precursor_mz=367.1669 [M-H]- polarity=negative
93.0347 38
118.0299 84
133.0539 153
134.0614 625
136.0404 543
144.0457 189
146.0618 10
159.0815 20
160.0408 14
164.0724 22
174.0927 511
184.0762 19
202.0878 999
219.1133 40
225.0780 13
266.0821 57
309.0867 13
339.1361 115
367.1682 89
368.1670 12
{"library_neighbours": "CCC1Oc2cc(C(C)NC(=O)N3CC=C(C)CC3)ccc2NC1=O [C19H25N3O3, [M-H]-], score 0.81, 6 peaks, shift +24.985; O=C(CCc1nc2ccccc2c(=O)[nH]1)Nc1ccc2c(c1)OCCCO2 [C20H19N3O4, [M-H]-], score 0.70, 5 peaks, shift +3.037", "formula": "C21H24N2O4", "rdbe": "11", "smiles": "CCOc1ccccc1C(=O)NC(C)c1ccc2c(c1)OC(CC)C(=O)N2", "instrument": "Bruker timsTOF Pro 2", "collision_energy": "40 eV", "ccs": "193.4"}
